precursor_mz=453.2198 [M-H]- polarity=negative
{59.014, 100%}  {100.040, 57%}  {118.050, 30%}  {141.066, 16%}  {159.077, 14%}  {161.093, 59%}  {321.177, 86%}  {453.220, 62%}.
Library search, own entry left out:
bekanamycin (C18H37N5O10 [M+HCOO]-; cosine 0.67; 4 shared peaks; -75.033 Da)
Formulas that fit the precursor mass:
C26H37ClF2S (-0.4 ppm), C17H34N4O10 (-0.9 ppm), C22H30N8OS (+1.6 ppm), C27H27FN6 (-2.3 ppm), C15H34ClF3N6O4 (-2.5 ppm); 72 CHNOPSFCl formulas within 5 ppm
Proposed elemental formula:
C17H34N4O10
Fragmentation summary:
321.177 C12H25N4O6-; 161.093 C6H13N2O3-; 59.014 C2H3O2-
What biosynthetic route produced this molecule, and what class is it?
Carbohydrates / Polyols / Amino cyclitols
Compound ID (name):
ribostamycin
Proposed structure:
NCC1OC(OC2C(N)CC(N)C(O)C2OC2OC(CO)C(O)C2O)C(N)C(O)C1O
Where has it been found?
Streptomyces ribosidificus, Streptomyces fradiae
MS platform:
Orbitrap ID-X
CE:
merged NCE 20/30/60
